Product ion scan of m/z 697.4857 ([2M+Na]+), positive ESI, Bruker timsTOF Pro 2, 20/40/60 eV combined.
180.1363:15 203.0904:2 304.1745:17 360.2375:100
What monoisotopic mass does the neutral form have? 337.2478. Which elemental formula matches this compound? C17H31N5O2. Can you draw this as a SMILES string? CN(CC1(O)CCCCCC1)C(=O)NCc1ncnn1C(C)(C)C.
